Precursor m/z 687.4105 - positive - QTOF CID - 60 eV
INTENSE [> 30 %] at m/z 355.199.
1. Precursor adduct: [2M+Na]+
2. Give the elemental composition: C19H28N2O3
3. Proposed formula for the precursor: C38H56N4NaO6+
